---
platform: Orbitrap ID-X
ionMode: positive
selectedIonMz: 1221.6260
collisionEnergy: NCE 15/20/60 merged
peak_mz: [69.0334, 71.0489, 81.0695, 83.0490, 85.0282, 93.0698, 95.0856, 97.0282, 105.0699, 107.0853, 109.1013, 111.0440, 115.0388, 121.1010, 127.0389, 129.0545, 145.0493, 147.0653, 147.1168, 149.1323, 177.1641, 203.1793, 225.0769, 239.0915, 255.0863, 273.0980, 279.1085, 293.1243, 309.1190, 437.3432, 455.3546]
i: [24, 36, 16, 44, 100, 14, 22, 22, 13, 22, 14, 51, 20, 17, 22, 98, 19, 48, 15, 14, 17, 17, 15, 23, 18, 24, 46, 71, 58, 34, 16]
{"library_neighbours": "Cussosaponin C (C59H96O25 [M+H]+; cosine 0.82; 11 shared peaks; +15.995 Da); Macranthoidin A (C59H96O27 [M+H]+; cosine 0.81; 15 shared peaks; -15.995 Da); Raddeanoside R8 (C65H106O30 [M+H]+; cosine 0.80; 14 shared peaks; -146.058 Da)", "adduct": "[M+H]+", "formula": "C59H96O26", "precursor_ion": "C59H97O26+", "fragments": "293.1243 C12H21O8+; 129.0545 C6H9O3+; 85.0282 C4H5O2+", "class": "Prenol lipids / Terpene glycosides", "np_class": "Terpenoids / Triterpenoids / Lupane triterpenoids", "smiles": "C=C(C)C1CCC2(C(=O)OC3OC(COC4OC(CO)C(OC5OC(C)C(O)C(O)C5O)C(O)C4O)C(O)C(O)C3O)CCC3(C)C(CCC4C5(C)CCC(OC6OCC(O)C(O)C6OC6OC(C)C(O)C(O)C6O)C(C)(CO)C5CCC43C)C12", "name": "Anemoside B4", "main_genus": "Pulsatilla"}
